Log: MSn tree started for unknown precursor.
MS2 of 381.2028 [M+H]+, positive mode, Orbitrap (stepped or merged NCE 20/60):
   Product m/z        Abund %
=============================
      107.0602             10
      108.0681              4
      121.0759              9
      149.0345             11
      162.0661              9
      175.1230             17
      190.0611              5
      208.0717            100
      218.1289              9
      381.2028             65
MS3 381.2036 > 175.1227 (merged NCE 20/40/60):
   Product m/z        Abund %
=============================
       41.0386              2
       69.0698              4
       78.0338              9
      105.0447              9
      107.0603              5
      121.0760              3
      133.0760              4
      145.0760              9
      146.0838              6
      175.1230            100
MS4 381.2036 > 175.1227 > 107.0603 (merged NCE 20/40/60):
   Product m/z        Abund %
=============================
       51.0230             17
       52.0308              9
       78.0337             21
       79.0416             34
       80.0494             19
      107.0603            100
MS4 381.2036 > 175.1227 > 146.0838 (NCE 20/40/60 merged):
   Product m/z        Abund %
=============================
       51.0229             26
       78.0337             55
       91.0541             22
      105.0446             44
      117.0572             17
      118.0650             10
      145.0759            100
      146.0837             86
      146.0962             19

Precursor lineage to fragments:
C20H25N6O2+ -(C9H10N4O2)-> C11H15N2+ -(C5H8)-> C6H7N2+
C20H25N6O2+ -(C9H10N4O2)-> C11H15N2+ -(C2H5)-> C9H10N2+
Question: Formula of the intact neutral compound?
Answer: C20H24N6O2
Question: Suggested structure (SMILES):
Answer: C1CC(CNC(=O)c2cn(C)c3c(cnn3C)c2=O)CCN1c1ccncc1
